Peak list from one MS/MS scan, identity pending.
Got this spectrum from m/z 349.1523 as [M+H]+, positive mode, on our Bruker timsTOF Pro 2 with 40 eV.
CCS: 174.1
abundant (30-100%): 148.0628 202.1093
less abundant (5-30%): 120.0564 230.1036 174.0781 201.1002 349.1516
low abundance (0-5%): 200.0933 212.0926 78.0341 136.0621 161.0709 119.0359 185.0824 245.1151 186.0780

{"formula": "C17H16N8O", "name": "2-[5-(1-{1H-pyrazolo[3,4-d]pyrimidin-4-yl}piperidin-4-yl)-1,2,4-oxadiazol-3-yl]pyridine", "smiles": "c1ccc(-c2noc(C3CCN(c4ncnc5[nH]ncc45)CC3)n2)nc1"}
